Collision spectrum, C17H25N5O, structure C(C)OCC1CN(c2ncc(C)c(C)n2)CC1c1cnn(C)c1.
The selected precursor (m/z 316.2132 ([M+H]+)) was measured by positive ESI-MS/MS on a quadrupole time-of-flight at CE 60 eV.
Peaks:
80.0504 28
93.0580 6
94.0660 27
95.0621 36
107.0610 58
109.0769 11
123.0799 7
136.0880 100
148.0873 11
187.0994 6
228.1251 31
